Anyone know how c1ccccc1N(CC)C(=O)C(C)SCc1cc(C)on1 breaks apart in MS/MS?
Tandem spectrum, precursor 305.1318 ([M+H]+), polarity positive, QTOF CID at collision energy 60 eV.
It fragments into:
+++ (30-100%): 77.039; 80.051; 93.058; 96.045; 97.053; 120.082
++ (5-30%): 85.011; 91.055; 94.065; 103.055; 105.071; 106.066; 110.061; 113.030; 114.038; 118.066
